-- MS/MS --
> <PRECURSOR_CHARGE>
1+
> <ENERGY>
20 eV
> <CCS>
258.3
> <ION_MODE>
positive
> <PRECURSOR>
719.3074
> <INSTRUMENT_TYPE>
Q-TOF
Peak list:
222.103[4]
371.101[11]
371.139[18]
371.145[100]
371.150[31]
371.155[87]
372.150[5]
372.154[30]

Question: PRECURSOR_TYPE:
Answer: [2M+Na]+
Question: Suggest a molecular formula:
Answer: C20H20N4O2
Question: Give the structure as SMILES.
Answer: NC(=O)c1cccc(CN(C)C(=O)C(c2ccccc2)n2cccn2)c1
